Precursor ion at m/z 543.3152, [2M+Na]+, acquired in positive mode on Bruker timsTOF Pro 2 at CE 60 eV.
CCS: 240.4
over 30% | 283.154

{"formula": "C14H20N4O"}
